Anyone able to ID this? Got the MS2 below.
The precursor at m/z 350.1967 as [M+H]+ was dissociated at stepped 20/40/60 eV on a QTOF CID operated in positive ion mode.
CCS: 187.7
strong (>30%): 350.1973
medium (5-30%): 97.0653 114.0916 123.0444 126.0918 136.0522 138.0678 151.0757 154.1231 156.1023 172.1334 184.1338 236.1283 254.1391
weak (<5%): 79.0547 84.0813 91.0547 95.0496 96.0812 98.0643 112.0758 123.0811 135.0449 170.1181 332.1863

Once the [M+H]+ adduct is accounted for, M = 350.1967 - 1.0073 = 349.1894 Da.
Neutral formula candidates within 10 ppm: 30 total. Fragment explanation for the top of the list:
C19H27NO5 +1.4 ppm, 94%
C17H29F2NO2S +2.1 ppm, 94%
C13H28N5O4P +4.4 ppm, 94%
Equal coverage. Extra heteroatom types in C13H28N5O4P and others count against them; C19H27NO5 stands (+1.4 ppm, RDBE 7).
Given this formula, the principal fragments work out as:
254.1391 C13H20NO4+, loss of C6H8O
236.1283 C13H18NO3+, loss of C6H10O2
156.1023 C8H14NO2+, loss of C11H14O3
151.0757 C9H11O2+, loss of C10H17NO3
138.0678 C8H10O2+, loss of C11H18NO3
136.0522 C8H8O2+, loss of C11H20NO3
97.0653 C6H9O+, loss of C13H19NO4
Possible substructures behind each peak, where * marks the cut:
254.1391 *OC(C)CN(*)C(=O)COc1ccc(C)cc1OC
236.1283 *C(C)CN(*)C(=O)COc1ccc(C)cc1OC
156.1023 *C1CN(*)CC2(CCOCC2)O1
151.0757 *COc1ccc(C)cc1OC
Here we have 2-(2-methoxy-4-methylphenoxy)-1-{2-methyl-1,9-dioxa-4-azaspiro[5.5]undecan-4-yl}ethan-1-one, C19H27NO5, whose SMILES is COc1cc(C)ccc1OCC(=O)N1CC(C)OC2(CCOCC2)C1.
